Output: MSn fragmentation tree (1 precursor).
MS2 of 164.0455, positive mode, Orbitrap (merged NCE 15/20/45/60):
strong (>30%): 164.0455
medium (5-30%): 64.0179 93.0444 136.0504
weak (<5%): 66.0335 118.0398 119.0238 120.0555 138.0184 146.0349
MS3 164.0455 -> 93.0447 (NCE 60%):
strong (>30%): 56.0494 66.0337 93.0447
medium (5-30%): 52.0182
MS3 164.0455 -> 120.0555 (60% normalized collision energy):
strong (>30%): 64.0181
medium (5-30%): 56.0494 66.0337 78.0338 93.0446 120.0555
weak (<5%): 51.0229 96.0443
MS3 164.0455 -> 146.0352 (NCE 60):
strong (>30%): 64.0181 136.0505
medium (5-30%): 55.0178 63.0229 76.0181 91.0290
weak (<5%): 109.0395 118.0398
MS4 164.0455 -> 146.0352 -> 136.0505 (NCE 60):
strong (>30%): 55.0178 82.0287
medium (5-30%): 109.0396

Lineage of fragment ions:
C7H6N3O2+ -(CO2)-> C6H6N3+
C7H6N3O2+ -(H2O)-> C7H4N3O+
adduct: [M+H]+
formula: C7H5N3O2
smiles: O=C(O)c1ccc2nncn2c1
